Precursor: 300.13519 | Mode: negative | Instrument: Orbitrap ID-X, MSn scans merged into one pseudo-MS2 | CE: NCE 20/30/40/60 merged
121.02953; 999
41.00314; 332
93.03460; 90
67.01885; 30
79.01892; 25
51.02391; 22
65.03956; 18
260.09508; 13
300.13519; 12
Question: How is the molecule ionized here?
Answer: [M-H]-
Question: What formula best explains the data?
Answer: C16H19N3O3
Question: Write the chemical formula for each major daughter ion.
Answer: 121.02953 C7H5O2-; 93.03460 C6H5O-; 41.00314 C2HO-
Question: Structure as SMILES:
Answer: CC(C)n1cc(C(=O)N2CCOc3cc(O)ccc3C2)cn1
